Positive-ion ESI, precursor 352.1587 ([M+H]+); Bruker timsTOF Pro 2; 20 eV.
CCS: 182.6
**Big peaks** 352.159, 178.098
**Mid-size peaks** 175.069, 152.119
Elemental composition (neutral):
C16H19F2N5O2
RDBE:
9
Which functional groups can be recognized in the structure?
urea, pyridine
Structure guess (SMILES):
CN(C)c1cc(CNC(=O)Nc2cccc(OCC(F)F)n2)ccn1
